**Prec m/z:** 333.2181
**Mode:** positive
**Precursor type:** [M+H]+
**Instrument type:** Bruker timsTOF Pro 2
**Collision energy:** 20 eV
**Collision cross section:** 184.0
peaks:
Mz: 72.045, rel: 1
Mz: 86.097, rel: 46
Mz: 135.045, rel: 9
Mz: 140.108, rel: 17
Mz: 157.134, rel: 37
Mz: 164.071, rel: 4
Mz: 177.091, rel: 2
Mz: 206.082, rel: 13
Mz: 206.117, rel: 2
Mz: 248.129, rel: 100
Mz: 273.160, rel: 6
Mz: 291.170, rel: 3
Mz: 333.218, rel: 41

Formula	C19H28N2O3
Smiles	O=C(CCNC(=O)Cc1ccccc1OC(C)C)N1CCCCC1
